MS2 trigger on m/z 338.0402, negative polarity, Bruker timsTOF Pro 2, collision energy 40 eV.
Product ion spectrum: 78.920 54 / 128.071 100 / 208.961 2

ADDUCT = [M-H]-
FORMULA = C15H18BrNO3
DIAGNOSTIC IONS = 78.920 = bromide
SMILES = C(=O)(O)C1CCN(C(=O)CCc2ccc(Br)cc2)CC1
